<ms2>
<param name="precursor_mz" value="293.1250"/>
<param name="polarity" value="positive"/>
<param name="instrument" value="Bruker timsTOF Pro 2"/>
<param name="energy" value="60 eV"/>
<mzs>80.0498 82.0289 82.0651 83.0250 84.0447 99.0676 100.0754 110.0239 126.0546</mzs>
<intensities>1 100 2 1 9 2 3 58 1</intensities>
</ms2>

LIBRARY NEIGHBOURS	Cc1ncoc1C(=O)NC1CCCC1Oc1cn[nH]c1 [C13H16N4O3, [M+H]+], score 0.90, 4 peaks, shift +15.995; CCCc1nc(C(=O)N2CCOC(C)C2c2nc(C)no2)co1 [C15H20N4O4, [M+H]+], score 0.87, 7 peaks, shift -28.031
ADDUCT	[M+H]+
NEUTRAL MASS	292.1172
FORMULA	C13H16N4O4
FRAGMENTS	110.0239 C5H4NO2+; 84.0447 C4H6NO+; 82.0289 C4H4NO+
DIAGNOSTIC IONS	100.0754 = methylene-morpholinium
GROUPS	amide; morpholine
SMILES	Cc1cc(C(=O)N2CCOC(C)C2c2nc(C)no2)on1
NAME	(2R,3S)-2-methyl-3-(3-methyl-1,2,4-oxadiazol-5-yl)-4-(3-methyl-1,2-oxazole-5-carbonyl)morpholine
